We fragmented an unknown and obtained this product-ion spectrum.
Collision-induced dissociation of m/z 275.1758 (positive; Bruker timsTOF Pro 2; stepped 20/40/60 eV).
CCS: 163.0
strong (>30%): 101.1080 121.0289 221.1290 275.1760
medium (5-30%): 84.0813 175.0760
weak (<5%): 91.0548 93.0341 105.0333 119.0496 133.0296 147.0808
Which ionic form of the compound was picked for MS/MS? [M+H]+
Empirical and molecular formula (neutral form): C16H22N2O2
Detected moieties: amide, primary amine, benzene ring, pyrrolidine
Please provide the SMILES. NCC1CCN(C(=O)c2ccccc2OCC2CC2)C1
